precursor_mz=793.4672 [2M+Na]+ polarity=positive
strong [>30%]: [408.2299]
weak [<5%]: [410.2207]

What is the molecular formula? C19H35N3O3S
Precursor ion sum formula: C38H70N6NaO6S2+
Instrument: Bruker timsTOF Pro 2
CE: 40 eV
CCS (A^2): 279.5
